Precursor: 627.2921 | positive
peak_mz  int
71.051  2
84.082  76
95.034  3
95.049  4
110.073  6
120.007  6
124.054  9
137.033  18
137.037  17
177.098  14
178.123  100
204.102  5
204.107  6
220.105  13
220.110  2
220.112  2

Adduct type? [2M+H]+. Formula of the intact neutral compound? C17H19N3O3. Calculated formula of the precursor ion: C34H39N6O6+. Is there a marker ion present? 84.082 = tetrahydropyridinium (piperidine type). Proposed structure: NC(=O)c1c[nH]c(C(=O)N2CCC(Oc3ccccc3)CC2)c1. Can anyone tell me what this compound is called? 5-(4-phenoxypiperidine-1-carbonyl)-1H-pyrrole-3-carboxamide. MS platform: Bruker timsTOF Pro 2. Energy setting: 60 eV. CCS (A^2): 253.4.
